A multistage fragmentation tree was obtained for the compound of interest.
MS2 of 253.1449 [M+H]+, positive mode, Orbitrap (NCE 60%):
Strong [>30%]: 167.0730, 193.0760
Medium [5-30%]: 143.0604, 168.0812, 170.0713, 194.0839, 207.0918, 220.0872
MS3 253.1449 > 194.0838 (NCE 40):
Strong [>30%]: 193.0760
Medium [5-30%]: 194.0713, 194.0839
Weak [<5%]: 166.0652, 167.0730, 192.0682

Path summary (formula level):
C15H17N4+ -(C2H7N2)-> C13H10N2+
MolecularFormula:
C15H16N4
Compound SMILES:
CC1CCN(c2cccc(-n3cccn3)c2C#N)C1
